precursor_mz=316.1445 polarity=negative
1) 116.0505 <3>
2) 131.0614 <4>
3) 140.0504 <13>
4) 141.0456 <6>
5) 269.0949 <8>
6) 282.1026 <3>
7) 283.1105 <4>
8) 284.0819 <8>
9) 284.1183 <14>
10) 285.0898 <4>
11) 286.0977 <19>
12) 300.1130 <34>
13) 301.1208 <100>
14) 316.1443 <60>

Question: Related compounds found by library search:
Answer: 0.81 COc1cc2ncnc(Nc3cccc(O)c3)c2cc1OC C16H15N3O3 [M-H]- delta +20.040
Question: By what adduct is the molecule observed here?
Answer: [M-H]-
Question: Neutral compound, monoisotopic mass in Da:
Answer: 317.1528
Question: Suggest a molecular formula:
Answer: C20H19N3O
Question: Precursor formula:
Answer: C20H18N3O-
Question: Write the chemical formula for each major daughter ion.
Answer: 301.1208 C19H15N3O-, 300.1130 C19H14N3O-, 286.0977 C18H12N3O-
Question: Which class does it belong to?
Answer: Pyrroles / Substituted pyrroles
Question: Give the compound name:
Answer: Obatoclax
Question: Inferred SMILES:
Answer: C(c1[nH]c(C)cc1C)=c1[nH]c(=C2C=c3ccccc3=N2)cc1OC
Question: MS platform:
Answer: Orbitrap ID-X, MSn scans merged into one pseudo-MS2
Question: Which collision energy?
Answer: stepped or merged NCE 20/30/40/60
